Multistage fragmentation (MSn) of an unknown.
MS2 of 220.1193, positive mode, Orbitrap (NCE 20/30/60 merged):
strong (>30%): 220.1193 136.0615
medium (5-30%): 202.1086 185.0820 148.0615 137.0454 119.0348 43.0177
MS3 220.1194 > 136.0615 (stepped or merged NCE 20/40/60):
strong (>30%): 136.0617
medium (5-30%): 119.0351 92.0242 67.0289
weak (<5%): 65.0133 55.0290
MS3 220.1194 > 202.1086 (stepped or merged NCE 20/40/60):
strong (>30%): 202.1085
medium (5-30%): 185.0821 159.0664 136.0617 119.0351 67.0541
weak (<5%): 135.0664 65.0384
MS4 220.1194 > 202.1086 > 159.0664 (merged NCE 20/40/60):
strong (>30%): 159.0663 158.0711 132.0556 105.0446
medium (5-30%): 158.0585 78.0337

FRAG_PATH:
C10H14N5O+ -(C5H8O)-> C5H6N5+
C10H14N5O+ -(H2O)-> C10H12N5+ -(C2H5N)-> C8H7N4+
{"adduct": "[M+H]+", "formula": "C10H13N5O", "np_class": "Alkaloids > Pseudoalkaloids > Purine alkaloids", "name": "trans-Zeatin", "smiles": "CC(=CCNc1ncnc2nc[nH]c12)CO", "reported_from": "Zea mays, Solanum lycopersicum, Arabidopsis thaliana and 11 more"}
